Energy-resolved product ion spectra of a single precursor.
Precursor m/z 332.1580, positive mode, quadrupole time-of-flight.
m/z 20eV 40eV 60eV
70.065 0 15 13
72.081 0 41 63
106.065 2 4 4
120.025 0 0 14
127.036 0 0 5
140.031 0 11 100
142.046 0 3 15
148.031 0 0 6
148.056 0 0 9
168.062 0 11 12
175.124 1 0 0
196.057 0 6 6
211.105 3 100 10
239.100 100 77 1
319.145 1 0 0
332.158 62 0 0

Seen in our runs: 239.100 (C12H13F2N2O+) tops the low-energy scan, 140.031 (C7H4F2N+) tops the high-energy scan.
Which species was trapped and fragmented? [M+H]+
MS2 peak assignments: 239.100 C12H13F2N2O+; 211.105 C11H13F2N2+; 168.062 C9H8F2N+; 142.046 C7H6F2N+; 140.031 C7H4F2N+; 120.025 C7H3FN+; 72.081 C4H10N+; 70.065 C4H8N+
So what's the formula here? C18H19F2N3O
Give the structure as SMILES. CN(CCc1ccccn1)C1CCN(c2c(F)cccc2F)C1=O
Name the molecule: 1-(2,6-difluorophenyl)-3-{methyl[2-(pyridin-2-yl)ethyl]amino}pyrrolidin-2-one
